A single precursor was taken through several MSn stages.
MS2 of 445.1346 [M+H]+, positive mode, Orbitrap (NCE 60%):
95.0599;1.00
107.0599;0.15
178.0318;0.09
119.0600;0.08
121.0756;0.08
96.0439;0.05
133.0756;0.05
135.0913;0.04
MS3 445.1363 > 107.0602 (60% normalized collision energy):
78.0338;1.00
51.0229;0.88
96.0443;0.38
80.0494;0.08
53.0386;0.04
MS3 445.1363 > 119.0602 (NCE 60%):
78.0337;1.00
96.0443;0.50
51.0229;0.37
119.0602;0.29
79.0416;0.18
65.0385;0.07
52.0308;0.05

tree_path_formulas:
C21H25N4O3S2+ -(C15H18N2O3S2)-> C6H7N2+
C21H25N4O3S2+ -(C14H18N2O3S2)-> C7H7N2+
formula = C21H24N4O3S2
smiles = O=S(=O)(c1ccc(-c2cnc(C3CCCC3)o2)s1)N1CCN(c2ccccn2)CC1
name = 1-{[5-(2-CYCLOPENTYL-1,3-OXAZOL-5-YL)THIOPHEN-2-YL]SULFONYL}-4-(PYRIDIN-2-YL)PIPERAZINE
